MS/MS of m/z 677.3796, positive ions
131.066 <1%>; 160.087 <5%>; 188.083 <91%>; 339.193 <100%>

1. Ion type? [2M+H]+
2. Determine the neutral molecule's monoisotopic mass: 338.1855
3. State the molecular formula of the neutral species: C18H22N6O
4. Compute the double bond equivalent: 11
5. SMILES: CN(C)c1nc2cc(C(=O)N3CCCCC3c3cc[nH]n3)ccc2[nH]1
6. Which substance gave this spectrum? N,N-dimethyl-5-[2-(1H-pyrazol-3-yl)piperidine-1-carbonyl]-1H-1,3-benzodiazol-2-amine
7. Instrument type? Bruker timsTOF Pro 2
8. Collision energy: 20/40/60 eV combined
9. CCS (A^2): 258.0
